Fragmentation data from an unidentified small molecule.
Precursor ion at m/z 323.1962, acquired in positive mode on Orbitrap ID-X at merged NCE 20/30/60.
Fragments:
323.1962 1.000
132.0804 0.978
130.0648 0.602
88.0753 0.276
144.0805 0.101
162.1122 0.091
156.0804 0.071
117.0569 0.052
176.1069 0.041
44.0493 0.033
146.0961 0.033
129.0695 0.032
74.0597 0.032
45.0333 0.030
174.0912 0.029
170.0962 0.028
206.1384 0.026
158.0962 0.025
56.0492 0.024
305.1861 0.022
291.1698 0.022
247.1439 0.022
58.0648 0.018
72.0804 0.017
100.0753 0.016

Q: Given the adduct [M+H]+, what is the neutral mass? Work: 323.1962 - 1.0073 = 322.1889 Da.
The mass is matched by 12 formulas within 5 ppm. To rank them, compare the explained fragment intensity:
C17H26N2O4 -1.0 ppm, 96%
C18H27FN2S +3.2 ppm, 77%
C10H23FN8O3 +3.8 ppm, 31%
The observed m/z 88.0753 matches C4H10NO+, which is contained in C17H26N2O4 and absent from C18H27FN2S.
Fragment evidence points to C17H26N2O4; deviation -1.0 ppm, 6 rings plus double bonds.
Annotated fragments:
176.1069 C11H14NO+, loss of C6H13NO3
162.1122 C7H16NO3+, loss of C10H11NO
156.0804 C11H10N+, loss of C6H17NO4
144.0805 C10H10N+, loss of C7H17NO4
132.0804 C9H10N+, loss of C8H17NO4
130.0648 C9H8N+, loss of C8H19NO4
117.0569 C8H7N+, loss of C9H20NO4
88.0753 C4H10NO+, loss of C13H17NO3
44.0493 C2H6N+, loss of C15H21NO4
Confirmed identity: 1-[(2-HYDROXY-3-METHOXYPROPYL)(2-HYDROXYETHYL)AMINO]-3-(1H-INDOL-1-YL)PROPAN-2-OL, C17H26N2O4, COCC(O)CN(CCO)CC(O)Cn1ccc2ccccc21
